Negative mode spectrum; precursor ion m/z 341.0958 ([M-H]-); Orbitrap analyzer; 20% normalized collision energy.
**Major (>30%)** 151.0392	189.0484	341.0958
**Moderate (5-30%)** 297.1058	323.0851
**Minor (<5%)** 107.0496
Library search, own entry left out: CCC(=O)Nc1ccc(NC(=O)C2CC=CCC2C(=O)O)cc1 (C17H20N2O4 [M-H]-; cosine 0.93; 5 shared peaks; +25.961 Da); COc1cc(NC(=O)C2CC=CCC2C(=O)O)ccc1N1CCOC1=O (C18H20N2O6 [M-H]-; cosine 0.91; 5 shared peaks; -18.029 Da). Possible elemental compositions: C18H18N2O3S (-2.2 ppm), C9H20FN6O3PS (-2.5 ppm), C16H12F2N6O (-2.9 ppm), C11H23N2O6PS (+4.8 ppm); 49 CHNOPSFCl formulas within 5 ppm. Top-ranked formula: C18H18N2O3S. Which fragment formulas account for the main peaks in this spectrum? 297.1058 C17H17N2OS-, 189.0484 C10H9N2S-, 151.0392 C8H7O3-. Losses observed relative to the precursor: CO2 (carbon dioxide) to 297.1058. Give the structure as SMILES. Cc1nc(-c2ccc(NC(=O)C3CC=CCC3C(=O)O)cc2)cs1.
